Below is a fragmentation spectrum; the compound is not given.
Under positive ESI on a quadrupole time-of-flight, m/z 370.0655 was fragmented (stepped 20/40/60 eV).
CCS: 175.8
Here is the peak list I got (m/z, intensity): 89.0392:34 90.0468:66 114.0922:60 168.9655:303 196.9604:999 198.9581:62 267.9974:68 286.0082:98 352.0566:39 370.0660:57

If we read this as [M+H]+, the neutral should be 370.0655 - 1.0073 = 369.0582 Da.
Allowing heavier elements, C16H20BrNO4 fits at +1.8 ppm (RDBE 7).
Which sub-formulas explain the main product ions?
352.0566 C16H19BrNO3+, loss of water (H2O)
286.0082 C11H13BrNO3+, loss of C5H8O
267.9974 C11H11BrNO2+, loss of C5H10O2
196.9604 C8H6BrO+, loss of C8H15NO3
168.9655 C7H6Br+, loss of C9H15NO4
114.0922 C6H12NO+, loss of C10H9BrO3
90.0468 C7H6+, loss of C9H15BrNO4
The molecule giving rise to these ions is Cc1ccc(C(=O)N(CCC(=O)O)C2CCOCC2)cc1Br (C16H20BrNO4).
